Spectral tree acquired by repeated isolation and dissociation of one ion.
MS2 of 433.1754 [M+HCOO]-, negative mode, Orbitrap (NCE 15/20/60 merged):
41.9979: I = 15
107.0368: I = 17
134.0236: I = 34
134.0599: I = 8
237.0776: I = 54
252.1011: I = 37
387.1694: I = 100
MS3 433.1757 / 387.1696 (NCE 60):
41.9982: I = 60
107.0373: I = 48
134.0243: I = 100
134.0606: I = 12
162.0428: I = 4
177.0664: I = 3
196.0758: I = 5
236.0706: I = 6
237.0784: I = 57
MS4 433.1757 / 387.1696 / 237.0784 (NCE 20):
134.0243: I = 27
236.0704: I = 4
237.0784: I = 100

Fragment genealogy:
C25H25N2O5-, minus CH2O2 gives C24H23N2O3-, minus C9H12NO gives C15H11NO2-
FORMULA: C24H24N2O3
SMILES: COc1ccc(NC(=O)C(Cc2ccccc2)NC(=O)c2ccc(C)cc2)cc1
